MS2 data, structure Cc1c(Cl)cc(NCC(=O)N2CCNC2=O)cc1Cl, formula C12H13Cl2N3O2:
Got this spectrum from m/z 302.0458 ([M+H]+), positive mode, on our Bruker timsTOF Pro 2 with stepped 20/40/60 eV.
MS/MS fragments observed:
# m/z	Abundance
87.0559	303
99.0558	61
125.0162	138
127.0511	831
152.0271	82
153.0348	105
158.9771	56
159.9847	58
188.0037	1000
284.0355	52
302.0461	77
CCS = 168.6
